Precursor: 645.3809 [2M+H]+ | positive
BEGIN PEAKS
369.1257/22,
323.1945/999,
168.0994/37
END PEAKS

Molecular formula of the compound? C15H25F3N2O2. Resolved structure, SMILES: CC(NC(=O)NC1CCCC(C(F)(F)F)C1)C1CCOCC1. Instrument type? Bruker timsTOF Pro 2. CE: 20 eV. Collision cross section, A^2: 251.4.
